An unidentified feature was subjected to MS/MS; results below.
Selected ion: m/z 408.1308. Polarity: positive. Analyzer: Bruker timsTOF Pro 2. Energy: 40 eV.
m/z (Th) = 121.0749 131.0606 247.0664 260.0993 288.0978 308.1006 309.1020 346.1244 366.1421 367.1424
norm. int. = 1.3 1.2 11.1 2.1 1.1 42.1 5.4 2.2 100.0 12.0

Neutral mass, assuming [M+Na]+: 408.1308 - 22.9892 = 385.1416 Da.
Accurate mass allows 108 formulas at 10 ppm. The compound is C18H19F4N3O2 (+0.6 ppm, 9 rings plus double bonds).
Annotated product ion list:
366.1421 C18H19F3N3O2+, loss of FNa
308.1006 C15H13F3N3O+, loss of C3H6FNaO
Output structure COCCN(CC(F)F)C(=O)c1nn(-c2ccc(F)c(F)c2)c2c1CCC2, formula C18H19F4N3O2.
